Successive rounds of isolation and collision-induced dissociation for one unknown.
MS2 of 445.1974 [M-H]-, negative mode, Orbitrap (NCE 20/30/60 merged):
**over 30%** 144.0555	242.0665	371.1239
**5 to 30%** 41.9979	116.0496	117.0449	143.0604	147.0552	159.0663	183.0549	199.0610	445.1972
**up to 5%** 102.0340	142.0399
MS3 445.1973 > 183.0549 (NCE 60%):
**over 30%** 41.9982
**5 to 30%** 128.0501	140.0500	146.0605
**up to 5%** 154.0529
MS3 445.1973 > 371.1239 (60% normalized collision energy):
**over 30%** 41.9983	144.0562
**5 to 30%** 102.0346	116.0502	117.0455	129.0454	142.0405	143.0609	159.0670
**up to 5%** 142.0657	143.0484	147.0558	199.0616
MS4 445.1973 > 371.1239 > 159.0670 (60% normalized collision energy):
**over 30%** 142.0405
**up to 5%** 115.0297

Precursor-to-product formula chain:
C24H25N6O3- -(C4H10O)-> C20H15N6O2- -(C12H8N2O2)-> C8H7N4-
Question: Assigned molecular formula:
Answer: C24H26N6O3
Question: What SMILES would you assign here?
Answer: CC(C)(C)OC(=O)NC(Cc1c[nH]c2ccccc12)C(=O)NNc1ncnc2ccccc12
